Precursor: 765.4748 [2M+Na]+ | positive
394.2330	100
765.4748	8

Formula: C19H29N7O
Rdbe: 9
Instrument: Bruker timsTOF Pro 2
Collision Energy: 20 eV
Ccs: 268.6
